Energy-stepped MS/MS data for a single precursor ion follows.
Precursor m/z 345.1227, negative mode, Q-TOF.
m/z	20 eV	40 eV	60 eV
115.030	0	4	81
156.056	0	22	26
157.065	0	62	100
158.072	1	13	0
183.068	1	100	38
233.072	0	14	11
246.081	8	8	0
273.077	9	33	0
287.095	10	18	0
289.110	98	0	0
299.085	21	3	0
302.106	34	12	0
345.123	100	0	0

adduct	[M-H]-
formula	C17H14N8O
smiles	Cc1nc(-c2cccc(C(=O)Nc3cccc(-c4nnn[nH]4)c3)c2)n[nH]1
name	3-(5-methyl-1H-1,2,4-triazol-3-yl)-N-[3-(1H-1,2,3,4-tetrazol-5-yl)phenyl]benzamide
